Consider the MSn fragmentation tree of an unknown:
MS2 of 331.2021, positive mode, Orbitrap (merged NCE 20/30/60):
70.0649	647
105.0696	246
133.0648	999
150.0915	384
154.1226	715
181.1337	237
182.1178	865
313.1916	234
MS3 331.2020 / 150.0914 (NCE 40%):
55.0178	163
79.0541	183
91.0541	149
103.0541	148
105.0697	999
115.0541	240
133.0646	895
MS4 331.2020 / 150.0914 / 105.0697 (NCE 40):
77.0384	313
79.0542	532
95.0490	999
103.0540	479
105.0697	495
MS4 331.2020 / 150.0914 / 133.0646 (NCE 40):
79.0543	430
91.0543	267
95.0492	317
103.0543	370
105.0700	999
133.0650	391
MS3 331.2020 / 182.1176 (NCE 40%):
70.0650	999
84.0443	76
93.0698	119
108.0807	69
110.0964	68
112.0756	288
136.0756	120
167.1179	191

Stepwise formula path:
C19H27N2O3+, minus C10H15NO2 gives C9H12NO+, minus CH3NO gives C8H9+
C19H27N2O3+, minus C10H15NO2 gives C9H12NO+, minus H3N gives C9H9O+
C19H27N2O3+, minus C9H11NO gives C10H16NO2+
ADDUCT	[M+H]+
FORMULA	C19H26N2O3
SMILES	CC1(C)C2OCCCC2C1(N)C(=O)NC1c2ccccc2CC1O
